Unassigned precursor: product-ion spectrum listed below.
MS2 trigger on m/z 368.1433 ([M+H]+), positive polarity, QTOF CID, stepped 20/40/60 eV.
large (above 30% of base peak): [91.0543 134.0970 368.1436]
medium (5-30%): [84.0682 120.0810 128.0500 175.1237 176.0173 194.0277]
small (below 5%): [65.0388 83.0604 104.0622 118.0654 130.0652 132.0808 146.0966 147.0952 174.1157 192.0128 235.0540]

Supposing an [M+H]+ ion, M works out to 368.1433 - 1.0073 = 367.1360 Da.
87 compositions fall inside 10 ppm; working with C20H21N3O2S (+1.6 ppm; RDBE 12).
Main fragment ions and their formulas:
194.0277 C9H8NO2S+, loss of C11H14N2
176.0173 C9H6NOS+, loss of C11H16N2O
175.1237 C11H15N2+, loss of C9H7NO2S
134.0970 C9H12N+, loss of C11H10N2O2S
128.0500 C9H6N+, loss of C11H16N2O2S
91.0543 C7H7+, loss of C13H15N3O2S; benzyl/tropylium
84.0682 C4H8N2+, loss of C16H14NO2S
Substructure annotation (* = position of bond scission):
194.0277 *S(=O)(=O)c1cccc2cccnc12
175.1237 *N1CCN(Cc2ccccc2)CC1
128.0500 *c1cccc2cccnc12
91.0543 *Cc1ccccc1
The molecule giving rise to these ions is O=S(=O)(c1cccc2cccnc12)N1CCN(Cc2ccccc2)CC1 (C20H21N3O2S).
